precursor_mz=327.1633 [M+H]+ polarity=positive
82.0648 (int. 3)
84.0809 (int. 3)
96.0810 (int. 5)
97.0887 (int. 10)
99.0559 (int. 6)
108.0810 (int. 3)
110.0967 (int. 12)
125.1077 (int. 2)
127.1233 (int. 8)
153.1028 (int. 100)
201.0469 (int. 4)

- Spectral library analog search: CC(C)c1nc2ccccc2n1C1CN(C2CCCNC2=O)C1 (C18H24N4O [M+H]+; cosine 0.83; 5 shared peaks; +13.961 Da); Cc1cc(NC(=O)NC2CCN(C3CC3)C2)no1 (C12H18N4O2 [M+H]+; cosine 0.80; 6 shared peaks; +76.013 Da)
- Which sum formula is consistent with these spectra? C15H20F2N4O2
- Structure, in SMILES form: CN1CCC2CN(C(=O)Nc3cccnc3OCC(F)F)CC21
- Proposed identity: rac-(3aR,6aR)-N-[2-(2,2-difluoroethoxy)pyridin-3-yl]-1-methyl-octahydropyrrolo[2,3-c]pyrrole-5-carboxamide
- Instrument: Bruker timsTOF Pro 2
- Collision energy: 40 eV
- CCS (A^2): 168.5
